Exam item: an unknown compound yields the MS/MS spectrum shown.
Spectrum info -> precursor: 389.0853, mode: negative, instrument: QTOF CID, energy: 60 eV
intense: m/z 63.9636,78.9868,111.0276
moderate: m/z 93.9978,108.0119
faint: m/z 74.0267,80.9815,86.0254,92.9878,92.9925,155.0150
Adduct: [M-H]-
Formula: C15H22N2O6S2
Smiles: Cc1cc(C(=O)N2CCOC(CN(CC(=O)O)S(C)(=O)=O)C2)sc1C
